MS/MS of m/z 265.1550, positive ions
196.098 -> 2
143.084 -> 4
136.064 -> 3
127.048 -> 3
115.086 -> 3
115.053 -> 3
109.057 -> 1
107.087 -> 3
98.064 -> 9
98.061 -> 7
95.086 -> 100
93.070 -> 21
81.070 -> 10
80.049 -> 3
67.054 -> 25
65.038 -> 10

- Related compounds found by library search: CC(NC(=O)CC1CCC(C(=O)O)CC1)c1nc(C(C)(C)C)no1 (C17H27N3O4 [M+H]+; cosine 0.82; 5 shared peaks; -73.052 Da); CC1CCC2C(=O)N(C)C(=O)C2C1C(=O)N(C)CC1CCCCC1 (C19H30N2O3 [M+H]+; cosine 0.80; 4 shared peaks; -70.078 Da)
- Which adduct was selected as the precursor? [M+H]+
- Formula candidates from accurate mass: C14H20N2O3 (+1.3 ppm), C8H21N6O2P (+5.2 ppm), C7H17FN8O2 (+7.1 ppm), C14H23ClF2 (+7.9 ppm), C12H17FN6 (-8.1 ppm); 12 CHNOPSFCl formulas within 10 ppm
- Give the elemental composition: C14H20N2O3
- Which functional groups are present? amide, imide
- Annotated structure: CCN(C(=O)C1=CCCCCC1)C1CC(=O)NC1=O
- MS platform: Bruker timsTOF Pro 2
- Collision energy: 40 eV
- Collision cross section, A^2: 159.7
